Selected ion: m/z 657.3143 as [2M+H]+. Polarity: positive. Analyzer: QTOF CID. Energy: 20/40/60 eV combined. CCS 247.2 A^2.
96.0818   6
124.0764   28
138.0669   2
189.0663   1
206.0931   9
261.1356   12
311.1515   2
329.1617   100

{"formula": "C17H20N4O3", "smiles": "O=C(NC1CC(=O)N(C2CC2)C1)c1ccnc(NC(=O)C2CC2)c1"}
